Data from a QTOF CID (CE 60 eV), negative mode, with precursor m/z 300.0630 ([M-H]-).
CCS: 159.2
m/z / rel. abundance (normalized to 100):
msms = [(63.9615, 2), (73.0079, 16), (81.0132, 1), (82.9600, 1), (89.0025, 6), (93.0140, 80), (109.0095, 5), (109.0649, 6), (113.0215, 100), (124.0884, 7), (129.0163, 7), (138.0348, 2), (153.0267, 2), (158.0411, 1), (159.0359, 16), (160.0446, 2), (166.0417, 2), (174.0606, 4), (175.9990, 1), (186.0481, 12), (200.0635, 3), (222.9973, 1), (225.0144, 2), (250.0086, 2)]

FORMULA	C12H13F2N3O2S
SMILES	Cc1nn(C)c(NS(=O)(=O)c2cccc(F)c2F)c1C
